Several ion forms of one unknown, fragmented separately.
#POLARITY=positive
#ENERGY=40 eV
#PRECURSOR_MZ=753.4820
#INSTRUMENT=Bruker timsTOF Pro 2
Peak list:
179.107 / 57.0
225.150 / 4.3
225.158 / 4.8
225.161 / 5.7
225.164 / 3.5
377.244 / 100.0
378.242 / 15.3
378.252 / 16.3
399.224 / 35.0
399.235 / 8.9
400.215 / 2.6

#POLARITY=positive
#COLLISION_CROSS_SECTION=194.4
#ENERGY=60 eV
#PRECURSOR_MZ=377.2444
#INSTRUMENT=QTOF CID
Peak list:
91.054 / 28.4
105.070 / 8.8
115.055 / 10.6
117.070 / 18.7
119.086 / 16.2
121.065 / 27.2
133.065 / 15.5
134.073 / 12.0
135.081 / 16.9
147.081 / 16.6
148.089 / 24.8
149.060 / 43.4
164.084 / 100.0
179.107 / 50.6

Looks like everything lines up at 376.2374 from 753.4820 as [2M+H]+, 376.2371 from 377.2444 as [M+H]+ neutral.
{"formula": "C21H32N2O4", "fragments": "from the [M+H]+ precursor, 179.107 C11H15O2+, 164.084 C10H12O2+, 149.060 C9H9O2+, 121.065 C8H9O+, 91.054 C7H7+", "smiles": "COc1cc(C)c(C(C)NC(=O)CN2CCOC3(CCCC3)C2)cc1OC"}
